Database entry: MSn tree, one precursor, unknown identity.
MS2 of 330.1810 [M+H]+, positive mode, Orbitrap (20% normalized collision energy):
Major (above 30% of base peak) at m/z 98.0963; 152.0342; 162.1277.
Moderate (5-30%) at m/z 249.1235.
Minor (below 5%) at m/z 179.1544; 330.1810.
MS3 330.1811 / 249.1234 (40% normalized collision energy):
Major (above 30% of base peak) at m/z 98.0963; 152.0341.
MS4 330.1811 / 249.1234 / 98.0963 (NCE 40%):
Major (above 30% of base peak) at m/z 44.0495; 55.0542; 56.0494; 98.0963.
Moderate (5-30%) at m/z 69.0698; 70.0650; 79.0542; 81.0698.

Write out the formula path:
C18H24N3O3+, minus C5H7N gives C13H17N2O3+, minus C7H5NO3 gives C6H12N+
FORMULA: C18H23N3O3
SMILES: C1CCCC(c2cccn2C)N(C(=O)c2c[nH]c(=O)cc2OC)C1
